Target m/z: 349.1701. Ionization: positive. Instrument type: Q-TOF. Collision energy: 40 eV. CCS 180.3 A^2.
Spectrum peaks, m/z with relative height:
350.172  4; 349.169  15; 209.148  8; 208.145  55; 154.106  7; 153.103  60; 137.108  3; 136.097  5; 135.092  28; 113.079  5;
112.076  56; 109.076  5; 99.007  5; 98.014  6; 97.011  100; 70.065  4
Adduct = [M+H]+
Formula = C17H24N4O2S
Smiles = Cc1cc(C)n(CC2CN(CC(=O)NCc3cccs3)CCO2)n1
